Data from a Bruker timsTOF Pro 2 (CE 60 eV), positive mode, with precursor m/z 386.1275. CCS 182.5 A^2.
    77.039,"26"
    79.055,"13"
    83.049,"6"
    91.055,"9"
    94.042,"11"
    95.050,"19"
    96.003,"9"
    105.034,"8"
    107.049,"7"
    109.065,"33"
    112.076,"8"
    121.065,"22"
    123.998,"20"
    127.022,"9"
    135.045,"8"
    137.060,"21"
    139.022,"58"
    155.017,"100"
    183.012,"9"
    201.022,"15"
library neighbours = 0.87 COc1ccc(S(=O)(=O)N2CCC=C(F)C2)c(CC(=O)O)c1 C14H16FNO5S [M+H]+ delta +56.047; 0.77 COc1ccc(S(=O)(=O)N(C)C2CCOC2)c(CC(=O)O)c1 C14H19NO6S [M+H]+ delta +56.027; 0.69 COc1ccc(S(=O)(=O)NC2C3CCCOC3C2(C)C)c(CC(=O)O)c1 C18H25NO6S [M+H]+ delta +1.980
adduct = [M+H]+
formula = C17H23NO7S
fragments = 155.017 C7H7O2S+, 139.022 C7H7OS+, 109.065 C7H9O+
smiles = COc1ccc(S(=O)(=O)N2CC(C)OC3(CCOC3)C2)c(CC(=O)O)c1
name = 2-[5-methoxy-2-({7-methyl-2,6-dioxa-9-azaspiro[4.5]decan-9-yl}sulfonyl)phenyl]acetic acid
